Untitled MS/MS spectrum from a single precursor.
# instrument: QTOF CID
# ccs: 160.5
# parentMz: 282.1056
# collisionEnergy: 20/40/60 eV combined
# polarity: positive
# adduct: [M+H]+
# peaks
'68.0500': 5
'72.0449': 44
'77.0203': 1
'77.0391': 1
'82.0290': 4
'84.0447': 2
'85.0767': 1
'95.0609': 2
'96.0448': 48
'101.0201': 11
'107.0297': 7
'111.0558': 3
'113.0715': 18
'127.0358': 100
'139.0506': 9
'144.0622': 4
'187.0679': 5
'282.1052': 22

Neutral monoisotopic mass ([M+H]+): 282.1056 - 1.0073 = 281.0983 Da
Taking C13H13F2N3O2 from the 22 candidates at 10 ppm (+2.6 ppm error, RDBE 8).
Going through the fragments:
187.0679 C8H9F2N2O+, loss of C5H5NO
144.0622 C7H8F2N+, loss of C6H6N2O2
139.0506 C6H7N2O2+, loss of C7H7F2N
127.0358 C7H5F2+, loss of C6H9N3O2
113.0715 C5H9N2O+, loss of C8H5F2NO
96.0448 C5H6NO+, loss of C8H8F2N2O
82.0290 C4H4NO+, loss of C9H10F2N2O
72.0449 C3H6NO+, loss of C10H8F2N2O
68.0500 C4H6N+, loss of C9H8F2N2O2
Rough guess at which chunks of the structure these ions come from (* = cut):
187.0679 *NC(=O)NCc1cc(F)ccc1F
144.0622 *NCc1cc(F)ccc1F
139.0506 *C(=O)NCc1cc(C)no1
127.0358 *Cc1cc(F)ccc1F
The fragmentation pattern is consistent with c1c(C)noc1CNC(=O)NCc1cc(F)ccc1F, formula C13H13F2N3O2.
